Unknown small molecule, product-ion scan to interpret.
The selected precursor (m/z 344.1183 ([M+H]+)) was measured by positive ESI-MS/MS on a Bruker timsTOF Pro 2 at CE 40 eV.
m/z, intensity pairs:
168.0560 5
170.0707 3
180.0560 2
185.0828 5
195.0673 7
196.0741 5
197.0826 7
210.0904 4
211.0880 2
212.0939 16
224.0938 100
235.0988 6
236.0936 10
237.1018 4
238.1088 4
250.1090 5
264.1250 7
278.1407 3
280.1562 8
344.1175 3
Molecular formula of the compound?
C16H17N5O2S
Present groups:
aniline nitrogen; benzene ring; pyrazole; pyrimidine
Connectivity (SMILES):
O=S1(=O)CC(CCNc2ncnc3c2cnn3-c2ccccc2)C1
Name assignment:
3-[2-({1-phenyl-1H-pyrazolo[3,4-d]pyrimidin-4-yl}amino)ethyl]-1lambda6-thietane-1,1-dione
